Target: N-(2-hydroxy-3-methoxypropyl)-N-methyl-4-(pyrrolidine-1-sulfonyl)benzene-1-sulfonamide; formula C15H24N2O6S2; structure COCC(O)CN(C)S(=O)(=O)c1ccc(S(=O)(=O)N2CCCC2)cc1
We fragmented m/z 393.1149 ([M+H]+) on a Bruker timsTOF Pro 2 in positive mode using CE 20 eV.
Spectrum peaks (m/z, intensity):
mz,intensity
210.0591,32
274.0204,140
317.0628,999
319.0589,101
361.0891,145
375.1045,99
393.1149,186
CCS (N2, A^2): 189.8
